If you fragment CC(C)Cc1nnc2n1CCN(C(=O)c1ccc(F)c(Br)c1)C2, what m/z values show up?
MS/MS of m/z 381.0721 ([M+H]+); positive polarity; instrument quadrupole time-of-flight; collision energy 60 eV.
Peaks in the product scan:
Faint [below 5%] | 84.0811
Moderate [5-30%] | 94.0216 [C6H3F+]
Intense [above 30% of base peak] | 172.9402 [C6H3BrF+] 200.9351 [C7H3BrFO+]
Ion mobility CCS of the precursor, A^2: 184.6
